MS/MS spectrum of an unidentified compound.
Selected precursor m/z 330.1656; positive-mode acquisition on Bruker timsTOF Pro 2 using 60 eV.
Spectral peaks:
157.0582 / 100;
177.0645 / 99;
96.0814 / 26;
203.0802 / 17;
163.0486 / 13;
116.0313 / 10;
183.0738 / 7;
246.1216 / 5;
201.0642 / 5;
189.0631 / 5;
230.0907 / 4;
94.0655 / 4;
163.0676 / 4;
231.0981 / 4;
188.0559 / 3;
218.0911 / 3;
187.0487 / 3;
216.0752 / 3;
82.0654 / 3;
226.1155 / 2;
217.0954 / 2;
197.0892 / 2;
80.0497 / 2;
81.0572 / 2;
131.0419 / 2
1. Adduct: [M+H]+
2. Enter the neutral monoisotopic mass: 329.1576
3. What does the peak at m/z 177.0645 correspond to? C7H8F3N2+
4. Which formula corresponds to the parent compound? C13H18F3N7
5. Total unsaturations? 7
6. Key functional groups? tertiary amine, piperidine, imidazole, trifluoromethyl
7. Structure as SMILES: n1(C)cc(C(F)(F)F)nc1C1CCCN(Cc2nnnn2C)C1
